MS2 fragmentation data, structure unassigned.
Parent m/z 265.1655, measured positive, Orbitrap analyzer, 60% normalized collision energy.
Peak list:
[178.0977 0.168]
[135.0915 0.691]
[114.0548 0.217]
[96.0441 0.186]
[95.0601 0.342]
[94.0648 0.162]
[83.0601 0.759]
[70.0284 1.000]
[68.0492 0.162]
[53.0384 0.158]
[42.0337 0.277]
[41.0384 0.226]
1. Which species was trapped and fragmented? [M+H]+
2. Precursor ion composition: C13H21N4O2+
3. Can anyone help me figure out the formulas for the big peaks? 135.0915 C8H11N2+, 114.0548 C5H8NO2+, 96.0441 C5H6NO+, 95.0601 C5H7N2+, 83.0601 C4H7N2+, 70.0284 C3H4NO+, 42.0337 C2H4N+, 41.0384 C3H5+
4. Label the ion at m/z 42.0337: C2H4N+
5. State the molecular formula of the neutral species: C13H20N4O2
6. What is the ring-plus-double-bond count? 6
7. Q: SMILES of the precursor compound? Cc1cnn(C2CCN(C(=O)N3CCOCC3)C2)c1
